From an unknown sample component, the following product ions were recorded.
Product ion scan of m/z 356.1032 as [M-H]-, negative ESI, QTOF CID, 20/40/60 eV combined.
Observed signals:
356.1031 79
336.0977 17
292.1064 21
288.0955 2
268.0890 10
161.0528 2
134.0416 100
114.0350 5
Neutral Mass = 357.1100
Precursor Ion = C16H14F4N3O2-
Fragments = 336.0977 C16H13F3N3O2-, 292.1064 C15H13F3N3-, 268.0890 C15H11FN3O-
Neutral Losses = FH (hydrogen fluoride) to 336.0977
Formula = C16H15F4N3O2
Rdbe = 9
Groups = carboxylic acid; tertiary amine; benzene ring; pyrrolidine; pyrazole; trifluoromethyl; aryl fluoride
Smiles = O=C(O)C1CN(Cc2ccn(-c3ccc(F)cc3)n2)CC1C(F)(F)F
